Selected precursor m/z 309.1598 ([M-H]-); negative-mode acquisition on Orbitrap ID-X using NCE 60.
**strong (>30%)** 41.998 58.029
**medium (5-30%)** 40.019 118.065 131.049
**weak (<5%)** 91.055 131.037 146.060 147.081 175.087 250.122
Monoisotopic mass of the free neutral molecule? 310.1681
Precursor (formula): C19H21N2O2-
Which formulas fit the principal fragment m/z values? 250.122 C17H16NO-; 131.049 C9H7O-; 118.065 C8H8N-; 91.055 C7H7-; 58.029 C2H4NO-; 41.998 CNO-; 40.019 C2H2N-
Identify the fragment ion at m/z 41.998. CNO-
From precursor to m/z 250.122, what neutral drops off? C2H5NO
Peaks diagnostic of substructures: 41.998 = cyanate
Q: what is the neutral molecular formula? C19H22N2O2
Double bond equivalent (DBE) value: 10
Substructure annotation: amide; benzene ring
Translate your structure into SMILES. C(C)(=O)NC(Cc1ccccc1)C(=O)NC(C)c1ccccc1
